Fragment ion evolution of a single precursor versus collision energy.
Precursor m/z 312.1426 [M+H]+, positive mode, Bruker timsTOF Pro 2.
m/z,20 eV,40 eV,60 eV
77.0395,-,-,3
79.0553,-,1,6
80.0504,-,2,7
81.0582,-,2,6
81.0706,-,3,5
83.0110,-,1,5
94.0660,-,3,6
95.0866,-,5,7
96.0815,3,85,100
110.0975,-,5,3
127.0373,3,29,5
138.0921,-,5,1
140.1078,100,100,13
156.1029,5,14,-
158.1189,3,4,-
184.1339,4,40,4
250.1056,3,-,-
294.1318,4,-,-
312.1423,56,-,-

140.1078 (C8H14NO+) rules the low-energy spectrum, and 96.0815 (C6H10N+) rules the high-energy one.
Question: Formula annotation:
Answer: C13H20F3NO4
Question: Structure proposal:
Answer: CC(OCC(F)(F)F)C(=O)N1CCCC(CCC(=O)O)C1
Question: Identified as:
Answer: 3-{1-[2-(2,2,2-trifluoroethoxy)propanoyl]piperidin-3-yl}propanoic acid
